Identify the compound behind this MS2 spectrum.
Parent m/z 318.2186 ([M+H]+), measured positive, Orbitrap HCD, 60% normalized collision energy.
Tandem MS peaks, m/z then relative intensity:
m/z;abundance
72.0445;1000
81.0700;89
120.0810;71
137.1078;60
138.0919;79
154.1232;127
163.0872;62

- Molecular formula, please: C18H27N3O2
- Give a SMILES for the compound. CC(C)c1cncc(NC(=O)C2CCC(C(=O)N(C)C)CC2)c1
